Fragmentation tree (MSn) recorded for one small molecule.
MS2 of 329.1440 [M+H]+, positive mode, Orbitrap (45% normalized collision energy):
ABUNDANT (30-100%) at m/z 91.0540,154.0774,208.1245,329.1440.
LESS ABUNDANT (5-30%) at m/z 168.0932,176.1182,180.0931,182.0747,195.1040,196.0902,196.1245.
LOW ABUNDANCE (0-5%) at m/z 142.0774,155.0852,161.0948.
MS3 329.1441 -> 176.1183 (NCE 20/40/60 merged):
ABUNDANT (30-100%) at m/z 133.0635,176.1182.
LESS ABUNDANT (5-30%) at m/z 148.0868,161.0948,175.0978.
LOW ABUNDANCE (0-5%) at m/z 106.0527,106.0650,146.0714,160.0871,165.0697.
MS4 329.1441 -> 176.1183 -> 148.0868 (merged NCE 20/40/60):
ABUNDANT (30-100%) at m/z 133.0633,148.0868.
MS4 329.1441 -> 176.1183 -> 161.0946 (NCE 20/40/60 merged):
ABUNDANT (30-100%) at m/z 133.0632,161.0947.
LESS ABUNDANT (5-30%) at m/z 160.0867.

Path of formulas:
C14H22FN4O2S+ -(C4H8FNO2S)-> C10H14N3+ -(C2H4)-> C8H10N3+
C14H22FN4O2S+ -(C4H8FNO2S)-> C10H14N3+ -(CH3)-> C9H11N3+
Q: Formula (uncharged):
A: C14H21FN4O2S
Q: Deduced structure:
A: CCc1ncnc(N2CCC(NS(=O)(=O)C3CC3)CC2)c1F
